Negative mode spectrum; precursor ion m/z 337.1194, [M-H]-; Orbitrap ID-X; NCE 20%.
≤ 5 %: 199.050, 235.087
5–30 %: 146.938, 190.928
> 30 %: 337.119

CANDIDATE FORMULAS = C19H18N2O4 (+0.1 ppm), C9H16F2N8O4 (+1.2 ppm), C13H24Cl2N4O2 (-2.8 ppm), C12H15F5N6 (-3.4 ppm), C11H23Cl2F3N4 (+4.4 ppm); 36 CHNOPSFCl formulas within 5 ppm
FORMULA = C19H18N2O4
SMILES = c1cc(CNC(=O)c2cc(OC)cc(OC)c2)cnc1-c1ccoc1
